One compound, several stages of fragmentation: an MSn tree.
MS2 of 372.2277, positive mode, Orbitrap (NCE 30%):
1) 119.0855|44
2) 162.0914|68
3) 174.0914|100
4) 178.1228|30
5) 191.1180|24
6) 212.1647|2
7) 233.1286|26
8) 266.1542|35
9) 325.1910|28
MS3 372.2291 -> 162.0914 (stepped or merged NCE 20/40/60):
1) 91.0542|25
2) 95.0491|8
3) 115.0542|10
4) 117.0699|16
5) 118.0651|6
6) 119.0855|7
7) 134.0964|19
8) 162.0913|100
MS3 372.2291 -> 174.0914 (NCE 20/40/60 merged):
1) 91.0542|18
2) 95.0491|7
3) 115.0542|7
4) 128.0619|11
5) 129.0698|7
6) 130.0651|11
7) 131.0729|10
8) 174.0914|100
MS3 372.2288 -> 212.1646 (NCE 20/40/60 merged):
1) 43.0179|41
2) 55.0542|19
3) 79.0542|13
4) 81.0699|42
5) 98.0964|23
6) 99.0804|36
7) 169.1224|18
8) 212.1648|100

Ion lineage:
C21H30N3O3+ -(C11H18N2O2)-> C10H12NO+
C21H30N3O3+ -(C10H18N2O2)-> C11H12NO+
Ion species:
[M+H]+
Neutral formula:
C21H29N3O3
In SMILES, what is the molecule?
CC(=O)NCC12CC(C(=O)NCCc3ccccc3)(C1)C1(CCNCC1)O2
